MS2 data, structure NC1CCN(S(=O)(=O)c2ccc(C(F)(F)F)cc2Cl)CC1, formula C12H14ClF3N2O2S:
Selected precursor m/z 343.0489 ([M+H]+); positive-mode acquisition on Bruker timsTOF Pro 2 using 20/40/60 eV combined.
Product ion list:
83.073:3[C5H9N+] 144.019:5[C7H3F3+] 178.987:83[C7H3ClF3+] 206.994:22 242.949:28[C7H3ClF3O2S+] 271.976:25[C8H6ClF3NO2S+] 326.023:100[C12H12ClF3NO2S+] 343.050:38[C12H15ClF3N2O2S+]
